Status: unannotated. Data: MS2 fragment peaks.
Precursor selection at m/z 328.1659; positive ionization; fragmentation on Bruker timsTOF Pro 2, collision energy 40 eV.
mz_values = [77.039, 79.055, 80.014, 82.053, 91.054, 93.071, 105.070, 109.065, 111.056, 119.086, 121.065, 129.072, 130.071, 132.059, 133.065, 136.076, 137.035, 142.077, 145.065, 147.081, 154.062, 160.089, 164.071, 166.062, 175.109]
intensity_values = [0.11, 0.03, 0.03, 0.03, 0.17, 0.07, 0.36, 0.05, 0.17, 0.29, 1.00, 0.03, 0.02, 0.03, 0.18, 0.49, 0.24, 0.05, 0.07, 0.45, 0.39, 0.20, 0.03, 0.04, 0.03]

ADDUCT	[M+H]+
FORMULA	C18H21N3O3
SMILES	Cc1ccc(CNC(=O)c2ccc(=O)n(C)n2)c(OCC2CC2)c1
